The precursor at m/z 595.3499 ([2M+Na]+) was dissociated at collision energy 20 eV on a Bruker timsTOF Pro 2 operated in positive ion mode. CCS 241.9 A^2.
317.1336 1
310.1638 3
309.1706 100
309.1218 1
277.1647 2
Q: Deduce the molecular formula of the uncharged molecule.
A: C16H22N4O
Q: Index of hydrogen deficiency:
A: 8
